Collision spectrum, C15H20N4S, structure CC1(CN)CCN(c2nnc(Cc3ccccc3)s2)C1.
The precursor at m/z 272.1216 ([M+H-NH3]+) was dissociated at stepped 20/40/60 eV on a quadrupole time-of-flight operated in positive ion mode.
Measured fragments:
79.054,5 "C6H7+"
81.070,5 "C6H9+"
91.054,42 "C7H7+"
117.058,3
175.033,6 "C9H7N2S+"
192.060,2 "C9H10N3S+"
194.075,2 "C9H12N3S+"
204.060,20 "C10H10N3S+"
244.090,7 "C13H14N3S+"
272.122,100 "C15H18N3S+"
Collision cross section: 164.1
